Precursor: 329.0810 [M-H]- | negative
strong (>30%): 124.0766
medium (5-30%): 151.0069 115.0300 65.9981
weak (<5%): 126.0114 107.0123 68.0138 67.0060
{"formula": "C16H15ClN4O2", "fragments": "124.0766 C7H10NO-; 115.0300 C7H3N2-; 65.9981 C3NO-", "name": "ESI-09", "smiles": "CC(C)(C)c1cc(C(=O)C(C#N)=NNc2cccc(Cl)c2)no1", "instrument": "Orbitrap ID-X", "collision_energy": "60% (normalized)"}
